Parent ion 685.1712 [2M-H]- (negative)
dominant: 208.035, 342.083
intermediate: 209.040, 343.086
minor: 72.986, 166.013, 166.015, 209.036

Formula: C16H14FN5OS
Smiles: O=C(NCc1ccccn1)Nc1nnc(Cc2ccc(F)cc2)s1
Instrument: Bruker timsTOF Pro 2
Collision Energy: 20/40/60 eV combined
Ccs: 265.5
